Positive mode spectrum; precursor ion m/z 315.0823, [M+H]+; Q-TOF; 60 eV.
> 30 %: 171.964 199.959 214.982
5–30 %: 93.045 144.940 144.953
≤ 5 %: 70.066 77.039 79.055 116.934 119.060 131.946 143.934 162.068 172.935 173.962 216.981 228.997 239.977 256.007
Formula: C12H19BrN4O
Smiles: CC(C)c1n[nH]c(C(=O)N(C)C2CCNC2)c1Br
